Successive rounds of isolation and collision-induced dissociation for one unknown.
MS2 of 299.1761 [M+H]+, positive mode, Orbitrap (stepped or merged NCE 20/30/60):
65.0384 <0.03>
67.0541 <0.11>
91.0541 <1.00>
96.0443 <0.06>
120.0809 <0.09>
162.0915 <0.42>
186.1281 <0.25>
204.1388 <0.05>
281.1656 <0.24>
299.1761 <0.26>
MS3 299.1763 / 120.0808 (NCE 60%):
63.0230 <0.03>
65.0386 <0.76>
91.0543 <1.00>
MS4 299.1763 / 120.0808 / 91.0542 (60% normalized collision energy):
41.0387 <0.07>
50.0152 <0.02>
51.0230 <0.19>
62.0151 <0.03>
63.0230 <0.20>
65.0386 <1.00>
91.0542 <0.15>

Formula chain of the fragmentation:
C18H23N2O2+, minus C10H13NO2 gives C8H10N+, minus CH3N gives C7H7+
- Formula: C18H22N2O2
- Enter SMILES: O=c1ccccn1CC1(O)CCN(Cc2ccccc2)CC1
